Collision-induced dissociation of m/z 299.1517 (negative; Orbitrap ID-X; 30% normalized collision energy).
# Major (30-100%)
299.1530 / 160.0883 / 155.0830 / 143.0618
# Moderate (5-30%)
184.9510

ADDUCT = [M-H]-
CANDIDATE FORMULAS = C9H20N10S (-1.1 ppm), C16H20N4O2 (+1.2 ppm), C14H25N2O3P (-4.3 ppm), C15H25ClN2O2 (-4.9 ppm); 13 CHNOPSFCl formulas within 5 ppm
FORMULA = C16H20N4O2
FRAGMENTS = 160.0883 C9H10N3-; 155.0830 C7H11N2O2-; 143.0618 C9H7N2-
SMILES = CC(NC(=O)C1CCN(C)C(=O)C1)c1nc2ccccc2[nH]1
